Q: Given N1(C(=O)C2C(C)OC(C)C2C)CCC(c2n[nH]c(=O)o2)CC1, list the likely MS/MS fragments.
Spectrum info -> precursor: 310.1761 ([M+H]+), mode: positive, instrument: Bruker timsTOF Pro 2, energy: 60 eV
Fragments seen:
77.0383	14	C6H5+
82.0654	14	C5H8N+
84.0808	16	C5H10N+
94.0658	16	C6H8N+
95.0848	19	C7H11+
97.0650	100	C6H9O+
97.0762	26	C5H9N2+
112.0762	17	C6H10NO+
125.0716	32	C6H9N2O+
152.0823	13	C7H10N3O+
153.0653	12	C7H9N2O2+
170.0926	15	C7H12N3O2+
Collision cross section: 173.1
